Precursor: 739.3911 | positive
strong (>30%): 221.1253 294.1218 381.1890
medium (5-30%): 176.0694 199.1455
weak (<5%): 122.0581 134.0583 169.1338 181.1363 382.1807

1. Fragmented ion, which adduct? [2M+Na]+
2. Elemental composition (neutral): C19H26N4O3
3. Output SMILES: CN(C)C(=O)CC1(O)CCCN(Cc2nc(Cc3ccccc3)no2)C1
4. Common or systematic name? 2-{1-[(3-benzyl-1,2,4-oxadiazol-5-yl)methyl]-3-hydroxypiperidin-3-yl}-N,N-dimethylacetamide
5. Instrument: Bruker timsTOF Pro 2
6. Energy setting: 60 eV
7. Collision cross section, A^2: 258.6
